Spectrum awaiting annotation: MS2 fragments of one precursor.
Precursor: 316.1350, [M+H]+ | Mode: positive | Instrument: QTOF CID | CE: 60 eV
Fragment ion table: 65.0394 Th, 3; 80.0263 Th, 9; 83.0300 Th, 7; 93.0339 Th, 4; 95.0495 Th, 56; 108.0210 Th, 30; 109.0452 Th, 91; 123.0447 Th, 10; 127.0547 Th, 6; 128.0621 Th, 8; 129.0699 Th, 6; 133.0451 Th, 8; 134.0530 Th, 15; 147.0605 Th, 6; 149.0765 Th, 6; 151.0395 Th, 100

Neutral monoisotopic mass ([M+H]+): 316.1350 - 1.0073 = 315.1277 Da
formula_candidates=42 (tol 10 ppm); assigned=C18H18FNO3; error=+2.1 ppm; rdbe=10
Major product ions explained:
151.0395 C8H7O3+, loss of C10H12FN
147.0605 C10H8F+, loss of C8H11NO3
134.0530 C9H7F+, loss of C9H12NO3
133.0451 C9H6F+, loss of C9H13NO3
128.0621 C10H8+, loss of C8H11FNO3
127.0547 C10H7+, loss of C8H12FNO3
109.0452 C7H6F+, loss of C11H13NO3; fluorobenzyl
108.0210 C6H4O2+, loss of C12H15FNO
95.0495 C6H7O+, loss of C12H12FNO2
The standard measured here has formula C18H18FNO3 and structure COc1ccc(C(=O)N2CCC(c3cccc(F)c3)C2)c(O)c1.
Stereochemistry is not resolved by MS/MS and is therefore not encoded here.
